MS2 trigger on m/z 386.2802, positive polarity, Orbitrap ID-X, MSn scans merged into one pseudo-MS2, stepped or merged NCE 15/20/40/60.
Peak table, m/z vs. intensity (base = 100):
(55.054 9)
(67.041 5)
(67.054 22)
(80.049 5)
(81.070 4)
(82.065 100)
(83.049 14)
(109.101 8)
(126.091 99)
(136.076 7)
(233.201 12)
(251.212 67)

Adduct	[M+H]+
Formula	C23H35N3O2
Name	N-[2-(CYCLOHEX-1-EN-1-YL)ETHYL]-2-[1-(3,4,5-TRIMETHYL-1H-PYRROLE-2-CARBONYL)PIPERIDIN-4-YL]ACETAMIDE
Smiles	Cc1[nH]c(C(=O)N2CCC(CC(=O)NCCC3=CCCCC3)CC2)c(C)c1C
